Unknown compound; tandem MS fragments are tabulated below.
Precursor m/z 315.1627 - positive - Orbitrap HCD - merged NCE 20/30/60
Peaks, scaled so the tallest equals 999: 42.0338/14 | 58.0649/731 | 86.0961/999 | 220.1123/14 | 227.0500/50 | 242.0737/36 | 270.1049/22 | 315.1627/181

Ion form [M+H]+; neutral M computed as 315.1627 - 1.0073 = 314.1554.
Within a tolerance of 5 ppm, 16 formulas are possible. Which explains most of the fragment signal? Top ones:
C14H20F2N4O2 0.0 ppm, 46%
C19H23ClN2 +1.4 ppm, 46%
C9H21ClF2N8 +2.7 ppm, 43%
Candidate C19H23ClN2 preferred (+1.4 ppm, RDBE 9); candidates such as C14H20F2N4O2 achieve the same coverage only with more heteroatom kinds.
Fragments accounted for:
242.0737 C15H13ClN+, loss of C4H11N
227.0500 C14H10ClN+, loss of C5H14N
86.0961 C5H12N+, loss of C14H12ClN
58.0649 C3H8N+, loss of C16H16ClN; dimethyliminium
Substructures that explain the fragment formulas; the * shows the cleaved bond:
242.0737 *CN1c2ccccc2CCc2ccc(Cl)cc21
227.0500 *N1c2ccccc2CCc2ccc(Cl)cc21
86.0961 *CCCN(C)C
58.0649 *CN(C)C
Class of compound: Benzazepines / Dibenzazepines
We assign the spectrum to clomipramine, formula C19H23ClN2, SMILES CN(C)CCCN1c2ccccc2CCc2ccc(Cl)cc21.
